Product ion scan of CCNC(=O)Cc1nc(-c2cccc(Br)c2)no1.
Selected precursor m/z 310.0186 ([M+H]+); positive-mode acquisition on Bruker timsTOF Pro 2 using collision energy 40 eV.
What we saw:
68.998:7 72.045:85[C3H6NO+] 91.040:6 114.054:24 118.054:17[C7H6N2+] 128.048:3 154.949:92[C6H4Br+] 182.954:4 196.971:100[C7H6BrN2+] 222.949:10[C8H4BrN2O+] 224.950:17
